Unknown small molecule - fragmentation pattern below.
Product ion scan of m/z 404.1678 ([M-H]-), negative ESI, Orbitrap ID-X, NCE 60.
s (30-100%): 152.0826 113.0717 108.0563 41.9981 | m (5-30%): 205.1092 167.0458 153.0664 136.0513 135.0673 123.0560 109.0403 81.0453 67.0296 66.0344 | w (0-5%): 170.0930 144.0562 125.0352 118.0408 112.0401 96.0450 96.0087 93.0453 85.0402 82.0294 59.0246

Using [M-H]-, the arithmetic 404.1678 + 1.0073 gives 405.1751 Da for M.
My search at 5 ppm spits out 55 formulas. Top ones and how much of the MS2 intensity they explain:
C17H26ClF2N5O2 +1.9 ppm, 100%
C15H25F2N7O2S -1.9 ppm, 100%
C16H26F2N5O3P +2.3 ppm, 100%
C17H23N7O5 -2.4 ppm, 100%
C15H22F3N7O3 +3.6 ppm, 100%
Tie-break: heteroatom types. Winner C17H23N7O5 (-2.4 ppm, RDBE 10); runner-up C15H22F3N7O3 needs more element kinds.
Key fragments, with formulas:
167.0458 C7H7N2O3-, loss of C10H15N5O2
152.0826 C7H10N3O-, loss of C10H12N4O4
136.0513 C6H6N3O-, loss of C11H16N4O4
123.0560 C6H7N2O-, loss of C11H15N5O4
113.0717 C5H9N2O-, loss of C12H13N5O4
108.0563 C5H6N3-, loss of C12H16N4O5
81.0453 C4H5N2-, loss of C13H17N5O5
67.0296 C3H3N2-, loss of C14H19N5O5
41.9981 CNO-, loss of C16H22N6O4; cyanate
Cleaved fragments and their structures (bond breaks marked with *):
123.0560 *C(=O)C(*)Cc1cnc[nH]1
113.0717 *N1CCCC1C(N)=O
108.0563 *NC(*)Cc1cnc[nH]1
81.0453 *Cc1cnc[nH]1
Structure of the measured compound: Taltirelin, C17H23N7O5, CN1C(=O)CC(C(=O)NC(Cc2cnc[nH]2)C(=O)N2CCCC2C(N)=O)NC1=O.
Which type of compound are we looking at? Organic acids and derivatives > Carboxylic acids and derivatives > Amino acids, peptides, and analogues
